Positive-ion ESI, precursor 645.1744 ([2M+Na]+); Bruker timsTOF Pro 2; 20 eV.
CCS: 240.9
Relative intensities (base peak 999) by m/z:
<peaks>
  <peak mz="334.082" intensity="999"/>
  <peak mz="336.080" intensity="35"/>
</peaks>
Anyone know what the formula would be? C15H18ClNO4. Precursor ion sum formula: C30H36Cl2N2NaO8+. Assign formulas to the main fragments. 334.082 C15H18ClNNaO4+.
